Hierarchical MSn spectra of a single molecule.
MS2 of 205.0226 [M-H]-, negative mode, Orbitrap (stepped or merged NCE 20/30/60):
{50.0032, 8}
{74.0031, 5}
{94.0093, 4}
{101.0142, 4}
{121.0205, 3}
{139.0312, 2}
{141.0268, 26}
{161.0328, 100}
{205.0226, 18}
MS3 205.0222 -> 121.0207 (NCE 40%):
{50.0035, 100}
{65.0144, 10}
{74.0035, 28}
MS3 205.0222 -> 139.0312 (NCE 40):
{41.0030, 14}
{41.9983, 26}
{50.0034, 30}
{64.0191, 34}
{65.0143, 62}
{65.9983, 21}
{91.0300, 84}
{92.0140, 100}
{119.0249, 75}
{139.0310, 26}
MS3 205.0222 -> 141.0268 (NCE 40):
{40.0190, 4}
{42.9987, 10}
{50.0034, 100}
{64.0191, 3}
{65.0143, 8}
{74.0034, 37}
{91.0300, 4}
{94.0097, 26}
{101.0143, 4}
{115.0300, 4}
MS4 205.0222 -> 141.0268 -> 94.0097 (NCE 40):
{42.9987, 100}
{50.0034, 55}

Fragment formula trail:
C7H4F3N2O2- -(CH2F2O2)-> C6H2FN2-
C7H4F3N2O2- -(CF2O)-> C6H4FN2O-
C7H4F3N2O2- -(CHFO2)-> C6H3F2N2- -(CH2FN)-> C5HFN-
Q: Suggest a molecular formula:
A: C7H5F3N2O2
Q: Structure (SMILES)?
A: Nc1ccc(C(F)(F)F)nc1C(=O)O
